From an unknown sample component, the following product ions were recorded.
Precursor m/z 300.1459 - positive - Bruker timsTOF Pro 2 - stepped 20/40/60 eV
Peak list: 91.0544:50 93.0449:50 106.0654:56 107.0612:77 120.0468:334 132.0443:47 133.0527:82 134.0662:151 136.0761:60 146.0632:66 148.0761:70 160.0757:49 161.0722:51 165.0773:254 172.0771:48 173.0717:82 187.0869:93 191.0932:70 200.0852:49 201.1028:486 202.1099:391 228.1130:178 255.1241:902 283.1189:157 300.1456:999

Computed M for [M+H]+: 300.1459 - 1.0073 = 299.1386
Candidate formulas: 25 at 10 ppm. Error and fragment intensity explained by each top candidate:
C15H17N5O2 +1.3 ppm, 86%
C12H18FN5O3 -2.5 ppm, 77%
C10H17F4N5O +5.7 ppm, 67%
C8H22N5O5P +9.3 ppm, 69%
Preferred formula C15H17N5O2 -- +1.3 ppm, RDBE 10, strongest fragment support.
Main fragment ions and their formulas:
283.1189 C15H15N4O2+, loss of ammonia (H3N)
255.1241 C14H15N4O+, loss of formamide (or NH3 + CO) (CH3NO)
191.0932 C9H11N4O+, loss of C6H7NO
165.0773 C7H9N4O+, loss of C8H9NO
148.0761 C9H10NO+, loss of C6H8N4O
136.0761 C8H10NO+, loss of C7H8N4O
133.0527 C6H5N4+, loss of C9H13NO2
Annotation: NC(=O)c1cncc(N2CCN(c3ccccc3O)CC2)n1, C15H17N5O2
